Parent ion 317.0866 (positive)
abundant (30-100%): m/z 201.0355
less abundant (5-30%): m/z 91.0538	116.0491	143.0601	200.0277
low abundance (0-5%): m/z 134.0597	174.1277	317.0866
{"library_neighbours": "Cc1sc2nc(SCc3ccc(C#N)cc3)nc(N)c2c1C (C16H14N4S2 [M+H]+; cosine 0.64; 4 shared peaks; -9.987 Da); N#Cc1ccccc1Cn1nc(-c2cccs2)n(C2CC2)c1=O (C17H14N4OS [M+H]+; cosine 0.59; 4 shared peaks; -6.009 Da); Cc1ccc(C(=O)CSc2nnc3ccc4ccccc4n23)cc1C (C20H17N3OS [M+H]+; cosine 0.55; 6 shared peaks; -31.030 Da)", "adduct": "[M+H]+", "candidate_formulas": "C9H12F4N4O4 (-0.5 ppm), C14H15ClF2N2O2 (+1.0 ppm), C14H20O4S2 (-3.1 ppm), C18H12N4S (+3.3 ppm), C11H22Cl2N2O2S (+4.5 ppm); 34 CHNOPSFCl formulas within 5 ppm", "formula": "C18H12N4S", "smiles": "N#Cc1ccccc1CSc1nnc2ccc3ccccc3n12", "instrument": "Orbitrap ID-X", "collision_energy": "45% (normalized)"}
